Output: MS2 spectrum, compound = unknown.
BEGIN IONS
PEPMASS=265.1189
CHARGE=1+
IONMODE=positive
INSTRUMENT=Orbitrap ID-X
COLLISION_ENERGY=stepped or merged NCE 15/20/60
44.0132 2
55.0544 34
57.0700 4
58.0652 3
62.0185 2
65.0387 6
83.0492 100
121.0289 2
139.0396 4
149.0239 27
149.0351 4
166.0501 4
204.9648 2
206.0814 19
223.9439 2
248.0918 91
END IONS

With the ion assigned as [M+H]+, the free molecule has mass 265.1189 - 1.0073 = 264.1116.
The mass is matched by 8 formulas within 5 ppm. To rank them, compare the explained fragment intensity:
C13H16N2O4 +2.3 ppm, 98%
C11H18F2N2OS +3.2 ppm, 96%
C10H17FN2O5 -2.0 ppm, 49%
C11H21O5P -3.9 ppm, 47%
Unlike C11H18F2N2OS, C13H16N2O4 can explain m/z 121.0289, namely as C7H5O2+.
C13H16N2O4 is favoured by the fragmentation data (+2.3 ppm; RDBE 7).
Annotated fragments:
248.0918 C13H14NO4+, loss of ammonia (H3N)
206.0814 C11H12NO3+, loss of C2H5NO
149.0239 C8H5O3+, loss of C5H12N2O
83.0492 C5H7O+, loss of C8H10N2O3
55.0544 C4H7+, loss of C9H10N2O4
Here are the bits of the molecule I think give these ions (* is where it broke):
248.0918 *C(=O)CC(C)(C)NC(=O)c1ccc(C(=O)O)cc1
206.0814 *C(C)(C)NC(=O)c1ccc(C(=O)O)cc1
149.0239 *C(=O)c1ccc(C(=O)O)cc1
83.0492 *C(=O)CC(*)(C)C
Identification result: 4-[(1-carbamoyl-2-methylpropan-2-yl)carbamoyl]benzoic acid (C13H16N2O4) with SMILES N(C(=O)c1ccc(C(=O)O)cc1)C(C)(C)CC(N)=O.
